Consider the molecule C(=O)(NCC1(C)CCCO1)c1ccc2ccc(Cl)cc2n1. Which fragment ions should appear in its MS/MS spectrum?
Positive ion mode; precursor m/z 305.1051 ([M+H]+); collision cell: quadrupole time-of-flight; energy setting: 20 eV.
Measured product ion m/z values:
**over 30%** 99.0810 / 207.0327 / 305.1056
**5 to 30%** 81.0700 / 162.0110 / 190.0062 / 287.0950
